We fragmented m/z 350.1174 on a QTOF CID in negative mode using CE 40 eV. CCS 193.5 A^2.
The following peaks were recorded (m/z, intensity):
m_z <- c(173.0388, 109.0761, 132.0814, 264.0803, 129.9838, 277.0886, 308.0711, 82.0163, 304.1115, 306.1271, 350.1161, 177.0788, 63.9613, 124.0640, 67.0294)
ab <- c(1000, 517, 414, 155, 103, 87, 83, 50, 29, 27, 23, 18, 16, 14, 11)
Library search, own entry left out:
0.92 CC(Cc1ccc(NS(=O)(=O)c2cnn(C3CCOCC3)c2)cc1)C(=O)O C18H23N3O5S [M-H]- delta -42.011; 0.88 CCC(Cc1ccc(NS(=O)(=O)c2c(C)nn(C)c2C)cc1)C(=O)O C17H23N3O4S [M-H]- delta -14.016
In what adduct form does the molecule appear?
[M-H]-
Exact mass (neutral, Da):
351.1253
Formula:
C16H21N3O4S
Label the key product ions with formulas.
308.0711 C13H14N3O4S-, 264.0803 C12H14N3O2S-, 173.0388 C6H9N2O2S-, 132.0814 C9H10N-, 129.9838 C3H2N2O2S-, 109.0761 C6H9N2-
Which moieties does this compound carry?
carboxylic acid; aniline nitrogen; sulfonamide; benzene ring; imidazole
Compound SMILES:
CC(Cc1ccc(NS(=O)(=O)c2cn(C(C)C)cn2)cc1)C(=O)O
